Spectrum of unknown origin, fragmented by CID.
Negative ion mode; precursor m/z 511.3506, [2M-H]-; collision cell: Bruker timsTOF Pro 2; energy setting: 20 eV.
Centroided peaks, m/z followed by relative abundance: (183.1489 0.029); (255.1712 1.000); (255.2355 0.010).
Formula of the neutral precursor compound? C13H24N2O3. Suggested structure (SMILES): CCCN1CCCCC1C(=O)N(C)CCC(=O)O. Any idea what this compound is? 3-[N-methyl-1-(1-propylpiperidin-2-yl)formamido]propanoic acid.
